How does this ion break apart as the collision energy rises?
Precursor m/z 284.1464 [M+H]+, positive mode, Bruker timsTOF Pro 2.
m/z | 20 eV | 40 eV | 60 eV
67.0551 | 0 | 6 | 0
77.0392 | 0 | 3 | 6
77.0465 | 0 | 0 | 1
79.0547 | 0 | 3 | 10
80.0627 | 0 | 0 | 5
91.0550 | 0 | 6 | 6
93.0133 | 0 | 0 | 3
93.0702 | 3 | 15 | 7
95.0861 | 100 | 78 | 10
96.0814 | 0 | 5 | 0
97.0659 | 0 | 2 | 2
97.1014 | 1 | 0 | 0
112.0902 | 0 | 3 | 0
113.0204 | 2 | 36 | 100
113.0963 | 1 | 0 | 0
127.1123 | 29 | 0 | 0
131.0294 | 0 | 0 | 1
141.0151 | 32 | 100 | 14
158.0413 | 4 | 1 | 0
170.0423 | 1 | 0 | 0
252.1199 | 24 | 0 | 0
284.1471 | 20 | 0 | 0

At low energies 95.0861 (C7H11+) dominates the spectrum; 113.0204 (C6H3F2+) does so at high energies.
Formula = C15H19F2NO2
Smiles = COC1C(C)C(NC(=O)c2cc(F)cc(F)c2)C1(C)C
Name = 3,5-difluoro-N-(3-methoxy-2,2,4-trimethylcyclobutyl)benzamide
